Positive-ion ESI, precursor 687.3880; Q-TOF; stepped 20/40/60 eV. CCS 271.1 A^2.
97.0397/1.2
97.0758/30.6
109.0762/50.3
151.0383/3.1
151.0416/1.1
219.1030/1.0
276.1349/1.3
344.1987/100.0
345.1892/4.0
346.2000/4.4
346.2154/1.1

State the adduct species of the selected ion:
[2M+H]+
What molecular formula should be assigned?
C19H25N3O3
Equivalents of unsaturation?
9
Detected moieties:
amide; methoxy; benzene ring; pyrazole
Top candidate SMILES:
O(c1cc(C(=O)NCc2cnn(C)c2C)ccc1OC)C1CCCC1
